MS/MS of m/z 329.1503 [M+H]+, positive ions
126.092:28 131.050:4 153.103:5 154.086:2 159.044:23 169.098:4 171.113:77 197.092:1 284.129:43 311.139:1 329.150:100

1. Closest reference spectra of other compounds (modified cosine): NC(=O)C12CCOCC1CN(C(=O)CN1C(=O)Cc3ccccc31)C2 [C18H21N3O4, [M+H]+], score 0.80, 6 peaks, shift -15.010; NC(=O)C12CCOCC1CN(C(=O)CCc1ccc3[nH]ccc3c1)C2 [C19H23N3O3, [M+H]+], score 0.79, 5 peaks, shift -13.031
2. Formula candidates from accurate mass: C15H21FN2O5 (-1.3 ppm), C18H20N2O4 (+2.2 ppm), C13H29ClN2OS2 (+6.2 ppm); 50 CHNOPSFCl formulas within 10 ppm
3. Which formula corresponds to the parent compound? C18H20N2O4
4. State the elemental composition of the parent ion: C18H21N2O4+
5. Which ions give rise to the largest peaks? 284.129 C17H18NO3+, 171.113 C8H15N2O2+, 126.092 C7H12NO+
6. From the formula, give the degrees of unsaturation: 10
7. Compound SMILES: NC(=O)C12CCOCC1CN(C(=O)Cc1cc3ccccc3o1)C2
8. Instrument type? Bruker timsTOF Pro 2
9. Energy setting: 20 eV
10. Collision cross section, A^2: 179.8
